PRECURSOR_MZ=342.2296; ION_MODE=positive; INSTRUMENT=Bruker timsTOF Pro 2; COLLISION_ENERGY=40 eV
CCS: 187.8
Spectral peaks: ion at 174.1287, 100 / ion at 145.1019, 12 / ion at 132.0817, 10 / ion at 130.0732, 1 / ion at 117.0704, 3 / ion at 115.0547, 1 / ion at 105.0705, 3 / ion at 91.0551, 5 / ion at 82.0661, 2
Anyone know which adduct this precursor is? [M+H]+
How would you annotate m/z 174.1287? C12H16N+
How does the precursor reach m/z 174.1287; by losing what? C7H12N4O
Q: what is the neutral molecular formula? C19H27N5O
Annotated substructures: tertiary amine, benzene ring, pyrrolidine
In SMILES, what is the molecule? CC1(c2ccccc2)CCN(Cc2nnnn2CC2CCOCC2)C1
Any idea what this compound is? 5-[(3-methyl-3-phenylpyrrolidin-1-yl)methyl]-1-[(oxan-4-yl)methyl]-1H-1,2,3,4-tetrazole
